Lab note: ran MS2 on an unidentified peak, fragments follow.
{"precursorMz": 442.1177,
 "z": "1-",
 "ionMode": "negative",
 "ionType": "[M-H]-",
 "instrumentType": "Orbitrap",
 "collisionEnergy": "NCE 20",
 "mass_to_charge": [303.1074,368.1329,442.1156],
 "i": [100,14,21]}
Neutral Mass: 443.1250
Precursor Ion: C21H21FN5OS2-
Fragments: 303.1074 C15H16FN4S-
Formula: C21H22FN5OS2
Rdbe: 13
Groups: amide, aniline nitrogen, thioether, benzene ring, piperazine, thiophene, pyrimidine
Smiles: O=C(CSc1cc(N2CCN(c3ccccc3F)CC2)ncn1)NCc1cccs1
